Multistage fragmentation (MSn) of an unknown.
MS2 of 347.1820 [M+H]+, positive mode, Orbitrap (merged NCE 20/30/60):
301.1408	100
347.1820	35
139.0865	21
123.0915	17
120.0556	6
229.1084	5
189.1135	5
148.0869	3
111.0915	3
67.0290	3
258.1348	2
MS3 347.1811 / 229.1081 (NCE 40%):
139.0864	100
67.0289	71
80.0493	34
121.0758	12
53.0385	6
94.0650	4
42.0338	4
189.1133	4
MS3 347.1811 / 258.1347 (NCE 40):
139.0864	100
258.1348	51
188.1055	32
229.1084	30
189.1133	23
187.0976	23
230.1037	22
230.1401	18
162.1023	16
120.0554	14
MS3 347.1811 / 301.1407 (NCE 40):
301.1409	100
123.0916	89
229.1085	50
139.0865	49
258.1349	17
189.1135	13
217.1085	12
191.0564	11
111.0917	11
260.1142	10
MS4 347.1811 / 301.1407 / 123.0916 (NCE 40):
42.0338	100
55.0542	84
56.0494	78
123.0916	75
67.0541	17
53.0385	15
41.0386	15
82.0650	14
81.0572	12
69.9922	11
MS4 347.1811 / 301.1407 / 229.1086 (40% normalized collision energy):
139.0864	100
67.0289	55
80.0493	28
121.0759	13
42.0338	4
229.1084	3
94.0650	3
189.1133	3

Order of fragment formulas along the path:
C16H23N6O3+, minus C2H6O gives C14H17N6O2+
1. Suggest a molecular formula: C16H22N6O3
2. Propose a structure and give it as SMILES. CCOCCn1c(-n2nc(C)c(C)c2C)nc2c1c(=O)[nH]c(=O)n2C
